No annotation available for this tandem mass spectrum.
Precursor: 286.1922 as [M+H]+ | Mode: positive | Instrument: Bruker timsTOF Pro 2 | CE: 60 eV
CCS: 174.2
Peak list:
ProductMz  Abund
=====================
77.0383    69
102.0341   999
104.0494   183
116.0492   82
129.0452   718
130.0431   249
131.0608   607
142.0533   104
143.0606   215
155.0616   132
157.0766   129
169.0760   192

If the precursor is [M+H]+, then M = 286.1922 - 1.0073 = 285.1849 Da.
Even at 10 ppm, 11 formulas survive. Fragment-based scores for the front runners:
C17H23N3O +2.8 ppm, 93%
C15H28NO2P -3.0 ppm, 19%
C16H28ClNO -3.6 ppm, 17%
The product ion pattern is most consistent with C17H23N3O (mass error +2.8 ppm, RDBE 8).
Explaining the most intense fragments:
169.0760 C11H9N2+, loss of C6H15NO
155.0616 C10H7N2+, loss of C7H17NO
143.0606 C9H7N2+, loss of C8H17NO
131.0608 C8H7N2+, loss of C9H17NO
129.0452 C8H5N2+, loss of C9H19NO
104.0494 C7H6N+, loss of C10H18N2O
102.0341 C7H4N+, loss of C10H20N2O
For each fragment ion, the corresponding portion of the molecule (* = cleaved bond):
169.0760 *CCN(CC*)c1ccc(C#N)cc1
104.0494 *c1ccc(C#N)cc1
102.0341 *c1ccc(C#N)cc1
Top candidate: 4-[4-(2-methylmorpholin-4-yl)piperidin-1-yl]benzonitrile, C17H23N3O, SMILES C1CN(c2ccc(C#N)cc2)CCC1N1CCOC(C)C1
Note: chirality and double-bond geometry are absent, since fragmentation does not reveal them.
